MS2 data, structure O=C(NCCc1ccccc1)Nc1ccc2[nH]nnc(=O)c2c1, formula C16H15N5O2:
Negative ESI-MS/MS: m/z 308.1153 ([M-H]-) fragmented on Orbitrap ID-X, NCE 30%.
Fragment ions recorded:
m/z	Relative
105.0451	0.086
132.0321	0.055
133.0398	0.042
161.0459	1.000
